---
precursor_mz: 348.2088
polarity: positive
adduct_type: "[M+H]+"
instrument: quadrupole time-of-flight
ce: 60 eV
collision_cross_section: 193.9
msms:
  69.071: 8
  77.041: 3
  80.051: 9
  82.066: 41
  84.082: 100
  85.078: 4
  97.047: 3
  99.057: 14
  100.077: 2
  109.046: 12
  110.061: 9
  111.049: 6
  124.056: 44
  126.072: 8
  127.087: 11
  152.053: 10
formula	C19H26FN3O2
diagnostic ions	109.046 = fluorobenzyl; 84.082 = tetrahydropyridinium (piperidine type); 69.071 = prenyl cation
name	N'-(3-fluoro-4-methylphenyl)-N-[1-(3-methylbut-2-en-1-yl)piperidin-4-yl]ethanediamide
smiles	CC(C)=CCN1CCC(NC(=O)C(=O)Nc2ccc(C)c(F)c2)CC1
